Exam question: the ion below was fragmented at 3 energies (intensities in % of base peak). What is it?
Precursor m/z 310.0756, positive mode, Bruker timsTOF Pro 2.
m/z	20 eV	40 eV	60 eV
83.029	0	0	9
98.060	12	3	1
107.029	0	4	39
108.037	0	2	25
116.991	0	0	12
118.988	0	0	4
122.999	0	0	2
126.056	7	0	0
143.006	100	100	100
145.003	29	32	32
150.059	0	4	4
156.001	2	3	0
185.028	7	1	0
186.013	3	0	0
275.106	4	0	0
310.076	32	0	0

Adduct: [M+H]+
Fragments: 143.006 C7H5ClF+; 108.037 C7H5F+; 107.029 C7H4F+; 98.060 C5H8NO+
Formula: C14H13ClFN3O2
Smiles: CC1(c2nc(Cc3ccc(F)cc3Cl)no2)CCNC1=O
